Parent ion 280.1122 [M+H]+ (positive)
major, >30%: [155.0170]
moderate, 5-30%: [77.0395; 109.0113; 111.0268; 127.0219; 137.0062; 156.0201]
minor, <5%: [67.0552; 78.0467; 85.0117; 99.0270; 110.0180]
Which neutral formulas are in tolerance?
C13H17N3O2S (+2.8 ppm), C18H14FNO (-3.7 ppm), C11H19FNO4P (+4.8 ppm); 24 CHNOPSFCl formulas within 10 ppm
Suggest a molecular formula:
C13H17N3O2S
Assign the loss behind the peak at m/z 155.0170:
C6H11N3
Proposed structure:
Cc1sc(C(=O)O)cc1CN(C)CCn1cccn1
Which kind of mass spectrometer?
Bruker timsTOF Pro 2
Collision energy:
40 eV
CCS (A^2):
162.1
